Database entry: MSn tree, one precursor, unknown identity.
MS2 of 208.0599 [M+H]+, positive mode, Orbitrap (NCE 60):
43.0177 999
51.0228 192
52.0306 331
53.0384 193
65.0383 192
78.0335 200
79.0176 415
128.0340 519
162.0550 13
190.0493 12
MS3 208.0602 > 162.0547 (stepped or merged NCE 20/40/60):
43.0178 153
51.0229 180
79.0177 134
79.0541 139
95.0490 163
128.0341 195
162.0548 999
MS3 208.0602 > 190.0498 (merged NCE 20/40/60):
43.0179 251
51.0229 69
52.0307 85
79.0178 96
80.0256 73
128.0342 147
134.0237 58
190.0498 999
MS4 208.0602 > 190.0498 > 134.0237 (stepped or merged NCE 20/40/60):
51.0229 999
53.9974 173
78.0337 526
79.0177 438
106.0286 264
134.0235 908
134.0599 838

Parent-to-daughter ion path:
C10H10NO4+ -(CH2O2)-> C9H8NO2+
C10H10NO4+ -(H2O)-> C10H8NO3+ -(C3H4O)-> C7H4NO2+
What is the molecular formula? C10H9NO4
Annotation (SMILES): Cc1cc(-c2oc(C)cc2C(=O)O)no1
